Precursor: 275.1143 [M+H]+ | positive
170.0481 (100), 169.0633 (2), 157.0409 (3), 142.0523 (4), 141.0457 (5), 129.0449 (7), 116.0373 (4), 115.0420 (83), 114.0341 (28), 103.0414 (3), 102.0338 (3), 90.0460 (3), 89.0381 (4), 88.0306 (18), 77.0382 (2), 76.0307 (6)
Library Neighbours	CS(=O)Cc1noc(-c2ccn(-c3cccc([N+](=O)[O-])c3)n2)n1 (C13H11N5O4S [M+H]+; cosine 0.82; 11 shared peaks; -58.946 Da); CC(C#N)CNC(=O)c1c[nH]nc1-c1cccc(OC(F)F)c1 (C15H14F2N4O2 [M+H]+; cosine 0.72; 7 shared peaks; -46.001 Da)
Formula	C13H14N4O3
Fragments	170.0481 C10H6N2O+; 157.0409 C9H5N2O+; 142.0523 C9H6N2+; 141.0457 C9H5N2+; 76.0307 C6H4+
Smiles	CC(C)NC(=O)c1ccn(-c2ccc([N+](=O)[O-])cc2)n1
Instrument	Bruker timsTOF Pro 2
Collision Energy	60 eV
Ccs	167.7
